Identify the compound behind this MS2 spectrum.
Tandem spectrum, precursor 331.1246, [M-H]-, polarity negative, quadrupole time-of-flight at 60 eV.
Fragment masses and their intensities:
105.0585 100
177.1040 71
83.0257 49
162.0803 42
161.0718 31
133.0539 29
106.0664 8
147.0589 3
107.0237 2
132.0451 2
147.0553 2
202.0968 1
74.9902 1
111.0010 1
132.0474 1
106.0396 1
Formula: C16H20N4O2S
Smiles: CC(=O)Nc1nc(CNc2ccc(C(=O)N(C)C)c(C)c2)cs1
